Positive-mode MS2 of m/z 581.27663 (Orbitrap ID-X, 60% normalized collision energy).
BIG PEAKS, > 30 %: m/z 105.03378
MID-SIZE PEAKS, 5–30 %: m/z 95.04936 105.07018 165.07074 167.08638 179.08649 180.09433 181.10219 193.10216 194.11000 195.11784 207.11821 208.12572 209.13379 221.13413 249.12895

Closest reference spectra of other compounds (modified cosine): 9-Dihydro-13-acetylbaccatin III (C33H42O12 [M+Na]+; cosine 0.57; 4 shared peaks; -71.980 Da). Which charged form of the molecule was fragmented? [M+H]+. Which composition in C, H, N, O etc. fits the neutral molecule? C33H40O9. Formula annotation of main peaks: 105.07018 C8H9+; 105.03378 C7H5O+; 95.04936 C6H7O+. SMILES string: CC(=O)OCC1=CCC2C(C=C(C)C(=O)C3(OC(C)=O)CC(C)C(OC(=O)c4ccccc4)C3C1OC(C)=O)C2(C)C. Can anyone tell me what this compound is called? Euphorbia factor L7b. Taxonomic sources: Euphorbia lathyris.
